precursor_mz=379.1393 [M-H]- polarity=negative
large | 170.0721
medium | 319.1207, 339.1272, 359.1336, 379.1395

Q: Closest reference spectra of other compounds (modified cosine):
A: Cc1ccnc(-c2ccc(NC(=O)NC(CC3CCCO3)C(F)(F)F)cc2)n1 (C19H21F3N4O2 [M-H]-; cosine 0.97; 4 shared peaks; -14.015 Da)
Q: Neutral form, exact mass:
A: 380.1460
Q: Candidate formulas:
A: C19H23F2N2O2P (+0.1 ppm), C18H19F3N4O2 (+1.5 ppm), C11H25FN2O11 (+6.2 ppm); 109 CHNOPSFCl formulas within 10 ppm
Q: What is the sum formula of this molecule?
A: C18H19F3N4O2
Q: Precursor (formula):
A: C18H18F3N4O2-
Q: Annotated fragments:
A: 359.1336 C18H17F2N4O2-; 339.1272 C18H16FN4O2-; 170.0721 C10H8N3-
Q: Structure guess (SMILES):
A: N(C(=O)Nc1cnc(-c2ccccc2)nc1)C(CC1CCCO1)C(F)(F)F
Q: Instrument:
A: Bruker timsTOF Pro 2
Q: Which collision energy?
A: 20 eV
Q: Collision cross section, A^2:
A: 190.7
